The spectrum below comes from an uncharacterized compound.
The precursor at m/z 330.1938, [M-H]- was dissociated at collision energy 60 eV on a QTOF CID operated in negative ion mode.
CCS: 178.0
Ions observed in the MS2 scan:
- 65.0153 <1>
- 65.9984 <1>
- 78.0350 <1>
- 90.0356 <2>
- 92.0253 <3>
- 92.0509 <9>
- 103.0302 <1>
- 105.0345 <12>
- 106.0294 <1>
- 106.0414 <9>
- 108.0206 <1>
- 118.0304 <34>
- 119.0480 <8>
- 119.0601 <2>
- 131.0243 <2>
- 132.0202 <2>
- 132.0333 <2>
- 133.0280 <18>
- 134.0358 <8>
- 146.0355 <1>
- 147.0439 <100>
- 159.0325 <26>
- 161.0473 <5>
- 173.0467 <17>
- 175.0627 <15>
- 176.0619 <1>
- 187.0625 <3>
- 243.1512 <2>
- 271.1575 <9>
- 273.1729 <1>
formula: C17H25N5O2
smiles: NC(=O)CN(CCC1CCCCC1)Cc1cc(=O)n2nccc2[nH]1
